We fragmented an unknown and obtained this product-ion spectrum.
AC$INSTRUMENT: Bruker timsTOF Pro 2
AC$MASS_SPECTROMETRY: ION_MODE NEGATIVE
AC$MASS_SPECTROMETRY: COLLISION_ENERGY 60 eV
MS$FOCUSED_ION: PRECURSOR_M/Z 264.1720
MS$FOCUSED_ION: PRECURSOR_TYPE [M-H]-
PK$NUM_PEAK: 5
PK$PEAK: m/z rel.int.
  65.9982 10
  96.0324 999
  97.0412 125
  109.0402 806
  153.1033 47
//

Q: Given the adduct [M-H]-, what is the neutral mass? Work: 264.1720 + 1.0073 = 265.1793 Da.
My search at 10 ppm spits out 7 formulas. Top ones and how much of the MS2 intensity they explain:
C14H23N3O2 +0.9 ppm, 100%
C7H23N9S -1.6 ppm, 9%
C9H24ClN7 +4.2 ppm, 1%
C12H28NO3P -5.3 ppm, 9%
C7H20FN9O +6.8 ppm, 9%
Alternative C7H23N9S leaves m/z 65.9982 unexplained; C14H23N3O2 annotates it as C3NO-.
C14H23N3O2 (+0.9 ppm, RDBE 5) gives the best fit to the product ions.
Working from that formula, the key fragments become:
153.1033 C8H13N2O-, loss of C6H9NO
109.0402 C5H5N2O-, loss of C9H17NO
97.0412 C4H5N2O-, loss of C10H17NO
96.0324 C4H4N2O-, loss of C10H18NO
Interpreted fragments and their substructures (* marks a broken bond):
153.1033 *Cc1cc(=O)n(CC(C)C)[nH]1
109.0402 *Cc1cc(=O)n(C*)[nH]1
Candidate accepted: CC(C)Cn1[nH]c(CC(=O)NC2CCCC2)cc1=O, C14H23N3O2.
